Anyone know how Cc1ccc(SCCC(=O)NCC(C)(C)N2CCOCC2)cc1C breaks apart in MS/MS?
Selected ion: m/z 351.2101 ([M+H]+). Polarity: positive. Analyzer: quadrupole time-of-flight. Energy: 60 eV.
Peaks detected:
abundant (over 30%) | 137.0431 [C8H9S+], 151.0586 [C9H11S+]
less abundant (5 to 30%) | 72.0813 [C4H10N+], 88.0761 [C4H10NO+], 91.0549 [C7H7+], 93.0708 [C7H9+], 97.0114, 105.0708 [C8H9+], 107.0864 [C8H11+], 145.0656, 160.0890
low abundance (up to 5%) | 70.0658 [C4H8N+], 77.0388 [C6H5+], 103.0553 [C8H7+], 104.0626 [C8H8+], 117.0709, 150.0503 [C9H10S+], 153.0559, 165.0739 [C10H13S+]
